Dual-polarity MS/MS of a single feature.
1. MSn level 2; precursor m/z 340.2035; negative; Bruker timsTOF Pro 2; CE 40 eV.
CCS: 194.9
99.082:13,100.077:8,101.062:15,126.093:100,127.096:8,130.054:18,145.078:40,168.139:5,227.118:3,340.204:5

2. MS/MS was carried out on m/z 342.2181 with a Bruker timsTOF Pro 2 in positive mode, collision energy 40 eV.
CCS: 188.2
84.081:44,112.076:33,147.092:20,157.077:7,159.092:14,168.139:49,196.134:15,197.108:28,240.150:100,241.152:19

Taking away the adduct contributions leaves 341.2108 from 340.2035 as [M-H]-, 341.2108 from 342.2181 as [M+H]+.
1. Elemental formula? C20H27N3O2
2. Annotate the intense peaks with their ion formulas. from the [M-H]- precursor, 145.078 C9H9N2-, 130.054 C8H6N2-, 126.093 C7H12NO-, 100.077 C5H10NO-, 99.082 C6H11O-
3. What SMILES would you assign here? C(C)(C)(C)C(=O)N1CCCC(C(=O)Nc2ccc3ccn(C)c3c2)C1
